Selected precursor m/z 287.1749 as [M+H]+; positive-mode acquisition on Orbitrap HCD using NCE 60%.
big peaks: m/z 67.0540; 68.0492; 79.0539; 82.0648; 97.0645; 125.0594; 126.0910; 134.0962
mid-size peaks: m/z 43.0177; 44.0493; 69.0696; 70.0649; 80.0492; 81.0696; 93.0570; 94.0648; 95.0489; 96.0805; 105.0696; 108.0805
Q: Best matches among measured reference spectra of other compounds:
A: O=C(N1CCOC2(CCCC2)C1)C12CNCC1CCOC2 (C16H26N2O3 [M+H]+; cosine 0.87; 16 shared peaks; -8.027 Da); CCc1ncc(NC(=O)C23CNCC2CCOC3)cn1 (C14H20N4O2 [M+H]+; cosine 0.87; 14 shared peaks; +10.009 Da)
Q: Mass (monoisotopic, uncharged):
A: 286.1681
Q: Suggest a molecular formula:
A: C17H22N2O2
Q: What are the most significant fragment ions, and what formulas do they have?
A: 134.0962 C9H12N+; 126.0910 C7H12NO+; 97.0645 C6H9O+; 82.0648 C5H8N+; 67.0540 C5H7+
Q: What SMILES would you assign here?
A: O=C(N1CCc2ccccc2C1)C12CNCC1CCOC2
